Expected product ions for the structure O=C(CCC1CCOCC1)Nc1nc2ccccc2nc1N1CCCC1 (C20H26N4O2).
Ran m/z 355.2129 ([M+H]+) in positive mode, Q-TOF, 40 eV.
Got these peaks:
77.039|2 C6H5+, 79.055|4 C6H7+, 93.070|5 C7H9+, 95.086|15 C7H11+, 97.065|4 C6H9O+, 105.070|2 C8H9+, 123.081|4 C8H11O+, 146.072|55 C8H8N3+, 198.104|12 C12H12N3+, 213.114|4 C12H13N4+, 215.130|100 C12H15N4+
CCS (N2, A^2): 194.2
